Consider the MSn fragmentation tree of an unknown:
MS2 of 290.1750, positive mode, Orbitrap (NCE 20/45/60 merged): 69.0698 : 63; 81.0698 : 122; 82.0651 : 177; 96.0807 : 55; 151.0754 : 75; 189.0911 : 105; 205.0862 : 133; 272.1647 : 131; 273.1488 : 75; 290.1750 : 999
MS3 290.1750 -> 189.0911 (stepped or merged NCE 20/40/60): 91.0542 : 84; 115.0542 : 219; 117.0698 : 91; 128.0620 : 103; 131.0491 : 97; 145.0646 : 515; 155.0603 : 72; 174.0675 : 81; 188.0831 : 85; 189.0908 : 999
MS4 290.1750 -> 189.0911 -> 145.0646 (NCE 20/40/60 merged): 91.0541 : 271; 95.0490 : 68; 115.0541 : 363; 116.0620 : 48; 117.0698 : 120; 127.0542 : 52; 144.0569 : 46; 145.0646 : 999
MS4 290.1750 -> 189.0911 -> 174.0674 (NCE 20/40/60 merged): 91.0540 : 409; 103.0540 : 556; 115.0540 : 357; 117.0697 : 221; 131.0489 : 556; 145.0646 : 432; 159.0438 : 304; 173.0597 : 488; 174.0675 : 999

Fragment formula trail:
C17H24NO3+ -(C5H11NO)-> C12H13O2+ -(C2H4O)-> C10H9O+
C17H24NO3+ -(C5H11NO)-> C12H13O2+ -(CH3)-> C11H10O2+
Adduct: [M+H]+
Formula: C17H23NO3
Class: Indanes / Indanones
Smiles: COc1cc2c(cc1OC)C(=O)C(CC1CCNCC1)C2
